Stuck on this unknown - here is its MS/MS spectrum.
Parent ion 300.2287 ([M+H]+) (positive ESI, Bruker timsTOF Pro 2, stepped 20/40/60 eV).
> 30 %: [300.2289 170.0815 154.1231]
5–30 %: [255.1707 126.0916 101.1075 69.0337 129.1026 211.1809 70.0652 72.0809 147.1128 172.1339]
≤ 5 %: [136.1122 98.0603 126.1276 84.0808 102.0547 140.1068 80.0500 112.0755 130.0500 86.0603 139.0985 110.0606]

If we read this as [M+H]+, the neutral should be 300.2287 - 1.0073 = 299.2214 Da.
Got 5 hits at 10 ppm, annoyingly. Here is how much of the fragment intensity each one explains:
C15H29N3O3 +1.8 ppm, 100%
C13H26FN7 -6.5 ppm, 22%
C8H26FN9O2 +6.9 ppm, 23%
C15H29F4N -7.3 ppm, 3%
C13H28F3N3O +9.9 ppm, 9%
Result: C15H29N3O3 explains the most MS/MS signal at +1.8 ppm, RDBE 3.
Explained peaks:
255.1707 C13H23N2O3+, loss of dimethylamine or ethylamine (C2H7N)
211.1809 C12H23N2O+, loss of C3H7NO2
170.0815 C8H12NO3+, loss of C7H18N2
154.1231 C9H16NO+, loss of C6H14N2O2
129.1026 C6H13N2O+, loss of C9H17NO2
126.0916 C7H12NO+, loss of C8H18N2O2
101.1075 C5H13N2+, loss of C10H17NO3
70.0652 C4H8N+, loss of C11H22N2O3; pyrrolinium (proline/pyrrolidine immonium)
69.0337 C4H5O+, loss of C11H25N3O2
Cleavage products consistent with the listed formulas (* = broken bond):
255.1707 *CCN(CC(=O)O)C(=O)C1CCN(CC(C)C)C1
211.1809 *CCN(C*)C(=O)C1CCN(CC(C)C)C1
154.1231 *C(=O)C1CCN(CC(C)C)C1
101.1075 *CN(*)CCN(C)C
Confirmed: CC(C)CN1CCC(C(=O)N(CCN(C)C)CC(=O)O)C1 (C15H29N3O3).
